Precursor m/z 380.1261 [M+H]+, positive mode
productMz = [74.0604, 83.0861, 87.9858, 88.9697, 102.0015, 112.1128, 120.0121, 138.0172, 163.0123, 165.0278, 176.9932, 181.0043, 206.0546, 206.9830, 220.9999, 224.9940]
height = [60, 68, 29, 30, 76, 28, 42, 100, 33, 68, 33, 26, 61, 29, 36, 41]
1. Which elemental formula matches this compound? C15H20F3N3O3S
2. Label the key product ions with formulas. 224.9940 C6H4F3N2O2S+; 220.9999 C7H4F3N2OS+; 176.9932 C5H3F2N2OS+; 165.0278 C5H4F3N2O+; 163.0123 C5H2F3N2O+; 120.0121 C3H6NO2S+; 83.0861 C6H11+; 74.0604 C3H8NO+
3. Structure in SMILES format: CN(C(=O)CS(=O)Cc1nc(O)cc(C(F)(F)F)n1)C1CCCCC1
4. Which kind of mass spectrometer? Bruker timsTOF Pro 2
5. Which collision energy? 60 eV
6. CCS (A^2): 179.6
